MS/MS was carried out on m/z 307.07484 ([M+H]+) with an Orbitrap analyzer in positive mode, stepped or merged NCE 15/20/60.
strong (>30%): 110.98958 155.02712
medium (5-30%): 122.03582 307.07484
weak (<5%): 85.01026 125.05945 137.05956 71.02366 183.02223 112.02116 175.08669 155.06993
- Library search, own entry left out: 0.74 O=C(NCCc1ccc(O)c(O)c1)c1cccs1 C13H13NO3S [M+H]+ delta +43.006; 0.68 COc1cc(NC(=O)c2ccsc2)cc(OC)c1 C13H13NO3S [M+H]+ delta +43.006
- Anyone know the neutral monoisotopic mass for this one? 306.0674
- Based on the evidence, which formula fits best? C14H14N2O4S
- Structure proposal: COc1ccccc1OCC(=O)NNC(=O)c1cccs1
- Molecule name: N'-[2-(2-methoxyphenoxy)acetyl]-2-thiophenecarbohydrazide
